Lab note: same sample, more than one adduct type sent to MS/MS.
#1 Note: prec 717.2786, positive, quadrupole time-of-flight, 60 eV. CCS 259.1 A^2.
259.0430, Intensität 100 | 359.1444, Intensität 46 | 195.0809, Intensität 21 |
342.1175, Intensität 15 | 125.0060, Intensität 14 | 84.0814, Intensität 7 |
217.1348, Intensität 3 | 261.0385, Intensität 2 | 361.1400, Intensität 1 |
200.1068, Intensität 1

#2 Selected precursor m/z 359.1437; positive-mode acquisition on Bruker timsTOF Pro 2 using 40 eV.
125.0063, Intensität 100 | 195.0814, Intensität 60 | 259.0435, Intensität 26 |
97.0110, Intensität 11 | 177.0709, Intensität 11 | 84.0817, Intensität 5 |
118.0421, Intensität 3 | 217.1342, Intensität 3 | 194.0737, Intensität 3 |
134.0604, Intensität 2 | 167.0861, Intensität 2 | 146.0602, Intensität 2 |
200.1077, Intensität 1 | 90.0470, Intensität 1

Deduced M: 358.1357 from 717.2786 as [2M+H]+, 358.1364 from 359.1437 as [M+H]+.
formula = C19H22N2O3S
fragments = from the [2M+H]+ precursor, 342.1175 C19H20NO3S+, 259.0430 C14H11O3S+, 217.1348 C13H17N2O+, 125.0060 C6H5OS+, 84.0814 C5H10N+
smiles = NC1CCCN(C(=O)c2ccccc2CS(=O)(=O)c2ccccc2)C1
